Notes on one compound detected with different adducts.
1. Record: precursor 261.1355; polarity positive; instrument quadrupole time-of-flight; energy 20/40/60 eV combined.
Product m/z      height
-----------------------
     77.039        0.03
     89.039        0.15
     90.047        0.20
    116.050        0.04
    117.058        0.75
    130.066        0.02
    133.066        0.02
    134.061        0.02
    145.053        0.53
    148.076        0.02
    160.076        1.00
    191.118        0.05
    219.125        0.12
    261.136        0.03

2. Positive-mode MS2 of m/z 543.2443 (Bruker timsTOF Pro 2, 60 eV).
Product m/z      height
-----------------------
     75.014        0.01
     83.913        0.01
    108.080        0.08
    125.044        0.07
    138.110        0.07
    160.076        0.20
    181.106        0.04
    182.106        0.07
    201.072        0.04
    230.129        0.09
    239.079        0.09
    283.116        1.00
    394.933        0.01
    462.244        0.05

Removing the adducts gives 260.1282 from 261.1355 as [M+H]+, 260.1275 from 543.2443 as [2M+Na]+.
Assigned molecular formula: C13H16N4O2. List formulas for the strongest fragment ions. from the [2M+Na]+ precursor, 283.116 C13H16N4NaO2+. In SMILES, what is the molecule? COc1ccc(-n2cc(CN(C)C(C)=O)nn2)cc1.
